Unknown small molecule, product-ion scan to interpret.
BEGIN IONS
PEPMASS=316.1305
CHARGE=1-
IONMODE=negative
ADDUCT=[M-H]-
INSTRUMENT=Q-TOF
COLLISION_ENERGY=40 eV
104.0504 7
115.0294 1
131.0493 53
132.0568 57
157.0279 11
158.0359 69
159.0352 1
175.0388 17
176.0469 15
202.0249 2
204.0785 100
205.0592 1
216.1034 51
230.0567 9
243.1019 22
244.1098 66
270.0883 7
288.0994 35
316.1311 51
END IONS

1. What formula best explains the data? C16H19N3O4
2. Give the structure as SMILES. CCOC(=O)c1cnn2ccc(NC(=O)C3CCCCO3)cc12
